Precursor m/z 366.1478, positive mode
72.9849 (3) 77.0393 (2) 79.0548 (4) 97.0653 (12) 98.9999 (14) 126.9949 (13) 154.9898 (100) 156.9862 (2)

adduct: [M+H]+
formula: C19H24ClNO4
smiles: O=C(c1ccc(OC2CCC2)cc1Cl)N1CCOC2(CCCOC2)C1
name: 4-(2-chloro-4-cyclobutoxybenzoyl)-1,8-dioxa-4-azaspiro[5.5]undecane
instrument: Bruker timsTOF Pro 2
collision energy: 60 eV
